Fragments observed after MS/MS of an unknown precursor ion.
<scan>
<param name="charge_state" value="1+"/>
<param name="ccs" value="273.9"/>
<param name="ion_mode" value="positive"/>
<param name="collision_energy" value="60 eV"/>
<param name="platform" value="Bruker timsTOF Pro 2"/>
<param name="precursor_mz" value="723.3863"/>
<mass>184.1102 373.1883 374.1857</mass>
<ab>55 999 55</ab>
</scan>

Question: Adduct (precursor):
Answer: [2M+Na]+
Question: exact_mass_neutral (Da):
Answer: 350.1994
Question: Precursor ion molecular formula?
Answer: C44H52N4NaO4+
Question: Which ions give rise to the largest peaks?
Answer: 373.1883 C22H26N2NaO2+; 184.1102 C11H15NNa+
Question: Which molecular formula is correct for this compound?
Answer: C22H26N2O2
Question: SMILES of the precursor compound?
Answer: Cc1cccc(CC2CN(C(=O)NC(C)C3COc4ccccc43)C2)c1
